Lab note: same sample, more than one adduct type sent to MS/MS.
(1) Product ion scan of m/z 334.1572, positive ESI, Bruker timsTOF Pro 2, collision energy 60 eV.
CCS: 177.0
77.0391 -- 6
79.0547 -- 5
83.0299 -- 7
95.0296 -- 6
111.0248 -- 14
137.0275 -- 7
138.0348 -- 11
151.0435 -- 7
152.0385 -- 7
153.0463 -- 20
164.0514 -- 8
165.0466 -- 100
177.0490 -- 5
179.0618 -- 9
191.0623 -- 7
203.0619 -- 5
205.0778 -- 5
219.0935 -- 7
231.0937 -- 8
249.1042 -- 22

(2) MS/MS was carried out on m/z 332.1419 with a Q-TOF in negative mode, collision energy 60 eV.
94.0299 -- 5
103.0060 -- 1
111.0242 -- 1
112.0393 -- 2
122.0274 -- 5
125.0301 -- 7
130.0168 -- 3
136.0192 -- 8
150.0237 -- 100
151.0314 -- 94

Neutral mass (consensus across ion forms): 333.1499 from 334.1572 as [M+H]+; 333.1492 from 332.1419 as [M-H]-
Question: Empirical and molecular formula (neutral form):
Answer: C17H20FN3O3
Question: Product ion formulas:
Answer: from the [M-H]- precursor, 151.0314 C7H4FN2O-; 150.0237 C7H3FN2O-; 94.0299 C5H4NO-
Question: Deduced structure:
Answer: O=C(NC1CC1)C(O)C1CCN(c2nc3cc(F)ccc3o2)CC1
Question: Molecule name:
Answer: N-cyclopropyl-2-[1-(5-fluoro-1,3-benzoxazol-2-yl)piperidin-4-yl]-2-hydroxyacetamide
